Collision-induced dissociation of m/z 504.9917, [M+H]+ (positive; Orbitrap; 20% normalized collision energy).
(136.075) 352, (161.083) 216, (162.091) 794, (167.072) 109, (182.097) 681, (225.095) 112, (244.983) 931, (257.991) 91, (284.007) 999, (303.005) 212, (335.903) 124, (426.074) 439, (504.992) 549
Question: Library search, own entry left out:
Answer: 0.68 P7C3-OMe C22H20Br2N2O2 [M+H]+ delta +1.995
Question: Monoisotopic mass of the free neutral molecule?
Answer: 503.9848
Question: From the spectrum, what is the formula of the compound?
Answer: C22H19Br2FN2O
Question: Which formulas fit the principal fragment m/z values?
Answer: 284.007 C15H11BrN+; 244.983 C12H8BrN+; 162.091 C10H12NO+
Question: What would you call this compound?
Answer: P7C3-A20
Question: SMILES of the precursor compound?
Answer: COc1cccc(NCC(F)Cn2c3ccc(Br)cc3c3cc(Br)ccc32)c1
